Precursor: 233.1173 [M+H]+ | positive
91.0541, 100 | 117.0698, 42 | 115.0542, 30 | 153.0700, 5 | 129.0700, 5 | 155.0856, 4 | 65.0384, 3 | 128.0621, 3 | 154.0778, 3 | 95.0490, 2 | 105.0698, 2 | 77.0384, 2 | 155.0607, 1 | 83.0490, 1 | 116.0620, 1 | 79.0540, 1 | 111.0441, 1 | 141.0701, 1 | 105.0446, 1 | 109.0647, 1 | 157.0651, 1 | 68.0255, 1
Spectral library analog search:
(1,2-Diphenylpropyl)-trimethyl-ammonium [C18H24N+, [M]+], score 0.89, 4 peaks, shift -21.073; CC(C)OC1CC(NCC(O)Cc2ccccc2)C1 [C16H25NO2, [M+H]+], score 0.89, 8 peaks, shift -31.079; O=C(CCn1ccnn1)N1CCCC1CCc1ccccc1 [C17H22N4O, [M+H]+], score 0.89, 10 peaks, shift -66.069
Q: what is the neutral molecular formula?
C14H16O3
Formula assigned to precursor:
C14H17O3+
Note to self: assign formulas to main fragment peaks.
155.0856 C12H11+, 153.0700 C12H9+, 129.0700 C10H9+, 128.0621 C10H8+, 117.0698 C9H9+, 115.0542 C9H7+, 91.0541 C7H7+, 65.0384 C5H5+
Based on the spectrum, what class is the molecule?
Kavalactones
Which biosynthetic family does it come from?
Shikimates and Phenylpropanoids; Styrylpyrones; Kavalactones and derivatives
Functional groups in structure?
lactone; methoxy; benzene ring
Inferred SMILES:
COC1=CC(=O)OC(CCc2ccccc2)C1
What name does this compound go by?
Dihydrokavain
Q: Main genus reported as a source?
Piper
Instrument:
Orbitrap ID-X
Energy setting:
60% (normalized)
